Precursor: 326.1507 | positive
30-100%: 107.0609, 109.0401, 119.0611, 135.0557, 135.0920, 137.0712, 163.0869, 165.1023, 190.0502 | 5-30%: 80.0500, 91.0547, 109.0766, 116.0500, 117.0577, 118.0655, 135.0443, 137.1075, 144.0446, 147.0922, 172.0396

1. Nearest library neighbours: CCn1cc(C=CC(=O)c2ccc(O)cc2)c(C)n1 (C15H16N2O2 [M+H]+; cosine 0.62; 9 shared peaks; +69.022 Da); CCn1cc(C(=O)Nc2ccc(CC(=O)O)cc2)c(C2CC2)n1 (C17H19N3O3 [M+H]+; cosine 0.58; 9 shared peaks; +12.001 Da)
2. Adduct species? [M+H]+
3. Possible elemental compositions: C18H19N3O3 (+2.4 ppm), C16H16FN7 (-5.2 ppm), C18H19F4N (-6.0 ppm); 39 CHNOPSFCl formulas within 10 ppm
4. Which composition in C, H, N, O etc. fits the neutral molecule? C18H19N3O3
5. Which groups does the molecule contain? carboxylic acid; amide; benzene ring; pyrazole
6. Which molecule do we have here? 2-(3-cyclopropyl-1-ethyl-1H-pyrazole-4-carbonyl)-2,3-dihydro-1H-isoindole-5-carboxylic acid
7. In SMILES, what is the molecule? c1(C(=O)N2Cc3ccc(C(=O)O)cc3C2)cn(CC)nc1C1CC1
8. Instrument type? Bruker timsTOF Pro 2
9. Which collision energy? 40 eV
10. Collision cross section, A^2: 182.0
